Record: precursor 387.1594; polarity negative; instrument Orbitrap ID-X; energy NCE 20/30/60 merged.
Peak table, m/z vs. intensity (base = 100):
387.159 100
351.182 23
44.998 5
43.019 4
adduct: [M+Cl]-
formula: C20H24N4O2
smiles: Cn1nc2c(c1CNC(=O)c1cccc(C(=O)NC3CC3)c1)CCCC2
